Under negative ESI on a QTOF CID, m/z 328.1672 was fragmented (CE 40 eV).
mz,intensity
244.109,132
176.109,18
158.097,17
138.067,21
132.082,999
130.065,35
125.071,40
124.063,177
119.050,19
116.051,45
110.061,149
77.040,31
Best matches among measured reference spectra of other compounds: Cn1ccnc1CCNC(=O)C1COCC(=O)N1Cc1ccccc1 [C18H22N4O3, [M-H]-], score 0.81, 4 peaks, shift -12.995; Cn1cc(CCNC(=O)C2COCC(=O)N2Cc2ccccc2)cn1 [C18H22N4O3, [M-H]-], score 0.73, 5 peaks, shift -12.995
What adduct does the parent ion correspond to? [M-H]-
Formula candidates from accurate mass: C18H23N3O3 (+1.6 ppm), C18H26ClF2N (+7.0 ppm), C13H21F2N7O (-9.4 ppm); 35 CHNOPSFCl formulas within 10 ppm
What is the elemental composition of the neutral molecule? C18H23N3O3
What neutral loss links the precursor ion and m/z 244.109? C5H8O
Identify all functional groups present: urea, benzene ring, morpholine
Translate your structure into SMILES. CC1CN(C(=O)Nc2cc(C(C)C)on2)CC(c2ccccc2)O1
